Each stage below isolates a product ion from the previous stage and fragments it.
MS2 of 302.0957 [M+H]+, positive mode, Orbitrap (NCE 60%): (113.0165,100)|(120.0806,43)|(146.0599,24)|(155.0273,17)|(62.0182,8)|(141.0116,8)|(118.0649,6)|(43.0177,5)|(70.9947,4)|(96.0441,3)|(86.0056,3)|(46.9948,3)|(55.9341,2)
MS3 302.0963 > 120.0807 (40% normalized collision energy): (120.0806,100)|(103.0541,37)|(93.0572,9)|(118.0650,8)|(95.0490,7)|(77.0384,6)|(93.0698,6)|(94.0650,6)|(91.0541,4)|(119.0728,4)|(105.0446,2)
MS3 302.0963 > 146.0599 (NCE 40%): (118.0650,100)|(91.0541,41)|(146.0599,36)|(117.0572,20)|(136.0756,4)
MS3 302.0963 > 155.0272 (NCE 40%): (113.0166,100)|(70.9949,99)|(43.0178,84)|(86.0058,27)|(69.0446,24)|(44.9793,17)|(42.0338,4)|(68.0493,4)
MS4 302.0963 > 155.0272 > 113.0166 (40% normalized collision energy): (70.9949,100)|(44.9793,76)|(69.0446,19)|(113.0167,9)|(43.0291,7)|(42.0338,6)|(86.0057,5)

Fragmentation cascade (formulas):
C15H16N3O2S+ -(C7H6N2O2S)-> C8H10N+
C15H16N3O2S+ -(C6H8N2OS)-> C9H8NO+
C15H16N3O2S+ -(C9H9NO)-> C6H7N2OS+ -(C2H2O)-> C4H5N2S+
Formula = C15H15N3O2S
Smiles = CC(=O)Nc1nc(CC(=O)N2CCc3ccccc32)cs1
